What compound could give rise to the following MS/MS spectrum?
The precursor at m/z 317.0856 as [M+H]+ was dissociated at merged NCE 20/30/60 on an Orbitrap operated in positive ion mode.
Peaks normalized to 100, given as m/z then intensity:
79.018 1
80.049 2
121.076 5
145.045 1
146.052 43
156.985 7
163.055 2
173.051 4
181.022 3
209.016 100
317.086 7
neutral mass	316.0779
precursor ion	C17H15ClFN2O+
fragments	209.016 C11H7ClFO+, 181.022 C10H7ClF+, 146.052 C10H7F+, 121.076 C7H9N2+
formula	C17H14ClFN2O
rdbe	11
groups	secondary amine, benzene ring, pyridine, furan, aryl fluoride, aryl chloride
smiles	c1cc(CNCc2ccc(-c3ccc(F)c(Cl)c3)o2)ccn1
name	1-[5-(3-chloro-4-fluorophenyl)furan-2-yl]-N-(pyridin-4-ylmethyl)methanamine
